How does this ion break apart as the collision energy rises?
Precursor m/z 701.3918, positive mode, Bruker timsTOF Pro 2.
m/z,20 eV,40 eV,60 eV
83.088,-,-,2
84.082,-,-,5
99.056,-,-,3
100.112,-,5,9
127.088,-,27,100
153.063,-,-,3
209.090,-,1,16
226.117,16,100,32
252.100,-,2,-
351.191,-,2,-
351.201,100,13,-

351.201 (C15H26F3N4O2+) is most intense at low collision energy but is overtaken by 127.088 (C6H11N2O+) at high collision energy.
ADDUCT: [2M+H]+
FRAGMENTS: 351.201 C15H26F3N4O2+, 226.117 C8H15F3N3O+, 127.088 C6H11N2O+
FORMULA: C15H25F3N4O2
SMILES: O=C(NC1CCCCC1)NC1CCN(C(=O)NCC(F)(F)F)CC1
